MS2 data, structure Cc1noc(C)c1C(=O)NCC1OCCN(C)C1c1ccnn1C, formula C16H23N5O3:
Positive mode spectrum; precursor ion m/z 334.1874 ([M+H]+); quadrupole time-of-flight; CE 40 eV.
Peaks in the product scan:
+++ [>30%]: 112.076	124.040	125.071
++ [5-30%]: 82.029	83.061	86.060	95.061	109.076	121.076	137.071	182.129	194.129	238.119
+ [<5%]: 96.068	99.068	123.092	135.092	151.111	161.095	277.130
